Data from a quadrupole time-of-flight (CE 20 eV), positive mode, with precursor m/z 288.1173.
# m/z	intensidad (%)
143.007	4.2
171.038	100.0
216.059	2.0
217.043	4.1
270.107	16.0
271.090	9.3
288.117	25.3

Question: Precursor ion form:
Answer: [M+H]+
Question: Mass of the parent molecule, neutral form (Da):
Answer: 287.1088
Question: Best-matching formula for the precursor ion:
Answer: C14H20ClFNO2+
Question: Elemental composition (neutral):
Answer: C14H19ClFNO2
Question: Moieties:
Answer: amide; alcohol; benzene ring; aryl fluoride; aryl chloride
Question: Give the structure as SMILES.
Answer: CC(CCO)NC(=O)C(C)(C)c1ccc(Cl)cc1F
Question: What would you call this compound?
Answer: 2-(4-chloro-2-fluorophenyl)-N-(4-hydroxybutan-2-yl)-2-methylpropanamide
